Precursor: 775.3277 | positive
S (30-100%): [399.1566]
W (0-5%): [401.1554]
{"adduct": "[2M+Na]+", "neutral_mass": "376.1681", "formula": "C17H24N6O2S", "instrument": "Bruker timsTOF Pro 2", "collision_energy": "stepped 20/40/60 eV", "ccs": "274.8"}
